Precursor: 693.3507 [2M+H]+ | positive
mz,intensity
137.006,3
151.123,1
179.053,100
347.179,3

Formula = C19H26N2O2S
Groups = amide, lactam, thioether, benzene ring, piperidine
Smiles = CCCSc1ccc(C(=O)N2CCC(N3CCCC3=O)CC2)cc1
Name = 1-{1-[4-(propylsulfanyl)benzoyl]piperidin-4-yl}pyrrolidin-2-one
Instrument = Bruker timsTOF Pro 2
Collision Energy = 60 eV
Ccs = 263.0
